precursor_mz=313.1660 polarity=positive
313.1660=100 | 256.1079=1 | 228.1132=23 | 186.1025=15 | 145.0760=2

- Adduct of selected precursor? [M+H]+
- Candidate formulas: C17H20N4O2 (+0.3 ppm), C9H22ClFN8O (-0.6 ppm), C13H25FO7 (+0.9 ppm), C12H20F4N4O (+4.5 ppm); 16 CHNOPSFCl formulas within 5 ppm
- Neutral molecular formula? C17H20N4O2
- Major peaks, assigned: 228.1132 C13H14N3O+; 186.1025 C11H12N3+
- Identify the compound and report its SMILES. Cc1nc2ccccc2nc1N1CCOC(C(=O)NC2CC2)C1
- Which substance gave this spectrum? N-cyclopropyl-4-(3-methylquinoxalin-2-yl)morpholine-2-carboxamide
- Which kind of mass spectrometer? Orbitrap ID-X
- Which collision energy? NCE 20%
